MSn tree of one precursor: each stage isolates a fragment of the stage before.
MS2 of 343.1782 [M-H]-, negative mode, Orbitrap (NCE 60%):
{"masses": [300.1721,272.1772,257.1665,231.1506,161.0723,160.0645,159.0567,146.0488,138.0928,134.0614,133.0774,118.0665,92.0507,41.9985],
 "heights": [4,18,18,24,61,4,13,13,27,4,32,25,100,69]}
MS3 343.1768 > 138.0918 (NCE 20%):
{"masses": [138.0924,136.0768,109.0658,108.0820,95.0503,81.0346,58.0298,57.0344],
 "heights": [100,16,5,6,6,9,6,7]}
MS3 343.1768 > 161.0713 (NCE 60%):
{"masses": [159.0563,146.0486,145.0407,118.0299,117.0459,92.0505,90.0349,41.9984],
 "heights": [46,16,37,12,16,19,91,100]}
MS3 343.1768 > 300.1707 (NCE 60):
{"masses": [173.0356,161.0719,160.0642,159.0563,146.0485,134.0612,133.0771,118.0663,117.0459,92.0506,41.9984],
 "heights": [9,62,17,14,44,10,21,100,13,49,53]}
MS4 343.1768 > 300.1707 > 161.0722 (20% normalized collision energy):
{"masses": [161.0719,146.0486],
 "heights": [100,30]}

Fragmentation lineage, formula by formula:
C18H23N4O3- -(C10H11N3O2)-> C8H12NO-
C18H23N4O3- -(C9H14N2O2)-> C9H9N2O-
C18H23N4O3- -(CHNO)-> C17H22N3O2- -(C8H13NO)-> C9H9N2O-
Anyone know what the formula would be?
C18H24N4O3
Give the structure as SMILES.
CC1(c2cccc(NC(=O)CCC3CCNCC3)c2)NC(=O)NC1=O
